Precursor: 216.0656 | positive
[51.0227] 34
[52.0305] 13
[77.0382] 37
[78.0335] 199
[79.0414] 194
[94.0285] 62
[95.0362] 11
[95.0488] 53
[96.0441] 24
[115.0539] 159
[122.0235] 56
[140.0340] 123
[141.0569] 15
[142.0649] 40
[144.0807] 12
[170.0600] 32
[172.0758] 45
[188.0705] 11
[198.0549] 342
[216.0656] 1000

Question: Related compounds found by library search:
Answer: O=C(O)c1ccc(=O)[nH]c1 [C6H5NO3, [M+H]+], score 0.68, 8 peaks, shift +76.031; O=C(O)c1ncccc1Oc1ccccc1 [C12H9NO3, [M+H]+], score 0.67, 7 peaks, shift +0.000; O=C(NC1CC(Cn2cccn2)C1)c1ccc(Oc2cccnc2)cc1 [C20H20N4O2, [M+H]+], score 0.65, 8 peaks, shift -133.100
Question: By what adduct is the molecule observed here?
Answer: [M+H]+
Question: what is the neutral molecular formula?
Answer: C12H9NO3
Question: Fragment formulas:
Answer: 198.0549 C12H8NO2+, 79.0414 C5H5N+, 78.0335 C5H4N+
Question: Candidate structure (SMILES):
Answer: O=C(O)c1ccncc1Oc1ccccc1
Question: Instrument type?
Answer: Orbitrap ID-X
Question: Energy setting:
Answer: merged NCE 15/20/45/60
